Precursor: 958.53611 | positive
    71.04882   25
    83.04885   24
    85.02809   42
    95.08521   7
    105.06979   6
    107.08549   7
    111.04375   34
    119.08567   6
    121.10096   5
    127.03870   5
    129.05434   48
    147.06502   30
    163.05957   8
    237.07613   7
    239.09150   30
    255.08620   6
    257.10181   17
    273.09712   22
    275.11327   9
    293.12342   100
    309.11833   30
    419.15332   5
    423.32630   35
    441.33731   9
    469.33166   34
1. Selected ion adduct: [M+NH4]+
2. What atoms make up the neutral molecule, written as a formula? C48H76O18
3. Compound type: Prenol lipids / Terpene glycosides
4. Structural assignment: CC1CCC2(C(=O)O)CCC3(C(=O)O)C(=CCC4C5(C)CCC(OC6OC(CO)C(O)C(OC7OC(C)C(OC8OC(C)C(O)C(O)C8O)C(O)C7O)C6O)C(C)(C)C5CCC43C)C2C1C
5. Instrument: Orbitrap ID-X
6. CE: stepped or merged NCE 15/20/60
